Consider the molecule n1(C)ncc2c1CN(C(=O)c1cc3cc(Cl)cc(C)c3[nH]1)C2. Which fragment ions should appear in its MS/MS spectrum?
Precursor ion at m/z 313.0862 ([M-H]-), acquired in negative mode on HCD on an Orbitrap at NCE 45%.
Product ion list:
strong (>30%): 164.0265
medium (5-30%): 128.0503 163.0186 189.0217
